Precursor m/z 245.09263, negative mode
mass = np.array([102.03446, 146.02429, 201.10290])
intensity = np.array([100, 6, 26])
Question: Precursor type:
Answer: [M-H]-
Question: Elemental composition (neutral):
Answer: C13H14N2O3
Question: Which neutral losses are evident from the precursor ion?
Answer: CO2 (carbon dioxide) to 201.10290
Question: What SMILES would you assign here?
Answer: CC(C)Cn1nc(C(=O)O)c2ccccc2c1=O
Question: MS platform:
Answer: Orbitrap ID-X
Question: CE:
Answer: 20% (normalized)
